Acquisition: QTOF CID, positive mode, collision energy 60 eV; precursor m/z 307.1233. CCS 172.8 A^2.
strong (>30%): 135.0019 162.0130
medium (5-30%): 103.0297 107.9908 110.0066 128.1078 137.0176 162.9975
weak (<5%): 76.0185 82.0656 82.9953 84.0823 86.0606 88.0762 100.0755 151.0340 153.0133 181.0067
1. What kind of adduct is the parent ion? [M+H]+
2. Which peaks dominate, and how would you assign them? 162.0130 C7H4N3S+; 137.0176 C6H5N2S+; 135.0019 C6H3N2S+
3. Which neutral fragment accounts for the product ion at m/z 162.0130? C7H15NO2
4. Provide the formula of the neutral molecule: C14H18N4O2S
5. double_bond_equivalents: 8
6. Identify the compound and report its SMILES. CC(CN1CCOCC1)NC(=O)c1nc2cccnc2s1
